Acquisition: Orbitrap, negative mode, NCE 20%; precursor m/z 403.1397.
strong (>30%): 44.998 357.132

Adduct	[M+HCOO]-
Candidate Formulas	C20H22O6 (-0.4 ppm), C15H25F3O4S (-3.0 ppm), C21H23FO2S (+3.4 ppm); 41 CHNOPSFCl formulas within 5 ppm
Formula	C20H22O6
Smiles	COc1ccc(C2OCC3C(c4ccc(OC)c(O)c4)OCC23)cc1O
Name	Clemaphenol A
